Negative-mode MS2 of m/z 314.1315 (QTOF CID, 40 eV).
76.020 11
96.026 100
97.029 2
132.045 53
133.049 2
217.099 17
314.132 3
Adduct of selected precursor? [M-H]-. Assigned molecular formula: C17H18FN3O2. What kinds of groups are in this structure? amide; benzene ring; pyridine; aryl fluoride. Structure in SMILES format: Cc1ccc(NC(=O)c2cncc(F)c2)cc1C(=O)NC(C)C. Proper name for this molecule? 5-fluoro-N-{4-methyl-3-[(propan-2-yl)carbamoyl]phenyl}pyridine-3-carboxamide.
